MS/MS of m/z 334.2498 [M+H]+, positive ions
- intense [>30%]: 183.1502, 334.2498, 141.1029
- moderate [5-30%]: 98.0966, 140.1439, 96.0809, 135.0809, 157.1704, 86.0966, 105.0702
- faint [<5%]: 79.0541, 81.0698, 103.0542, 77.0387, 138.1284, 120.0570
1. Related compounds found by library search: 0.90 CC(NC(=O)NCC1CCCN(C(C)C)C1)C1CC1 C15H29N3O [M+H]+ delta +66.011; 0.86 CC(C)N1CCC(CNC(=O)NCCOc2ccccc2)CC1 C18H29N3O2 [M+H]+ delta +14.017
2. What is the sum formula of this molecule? C19H31N3O2
3. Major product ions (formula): 183.1502 C10H19N2O+; 141.1029 C7H13N2O+; 98.0966 C6H12N+
4. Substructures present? methoxy, tertiary amine, urea, benzene ring, piperidine
5. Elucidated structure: COc1ccc(CCNC(=O)NCC2CCCN(C(C)C)C2)cc1
6. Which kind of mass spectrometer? Bruker timsTOF Pro 2
7. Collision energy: 20/40/60 eV combined
8. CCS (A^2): 172.7
